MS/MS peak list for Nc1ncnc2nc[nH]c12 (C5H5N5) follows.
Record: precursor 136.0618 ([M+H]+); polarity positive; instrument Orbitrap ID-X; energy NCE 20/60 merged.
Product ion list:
55.0290	3
65.0133	4
67.0289	9
92.0242	18
94.0399	3
119.0352	22	C5H3N4+
136.0614	100	C5H6N5+
